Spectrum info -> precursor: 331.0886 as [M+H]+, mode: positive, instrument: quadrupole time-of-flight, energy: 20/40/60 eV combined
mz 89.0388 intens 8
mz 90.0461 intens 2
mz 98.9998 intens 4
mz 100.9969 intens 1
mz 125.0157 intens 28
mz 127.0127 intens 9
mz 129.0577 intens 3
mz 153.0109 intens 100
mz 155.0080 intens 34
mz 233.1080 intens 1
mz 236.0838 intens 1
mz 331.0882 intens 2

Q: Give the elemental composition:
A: C14H19ClN2O3S
Q: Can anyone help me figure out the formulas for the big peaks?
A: 153.0109 C8H6ClO+; 125.0157 C7H6Cl+; 89.0388 C7H5+
Q: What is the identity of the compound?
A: 2-chloro-N-cyclopropyl-N-(2-methanesulfonamidoethyl)-4-methylbenzamide
Q: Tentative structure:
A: Cc1ccc(C(=O)N(CCNS(C)(=O)=O)C2CC2)c(Cl)c1
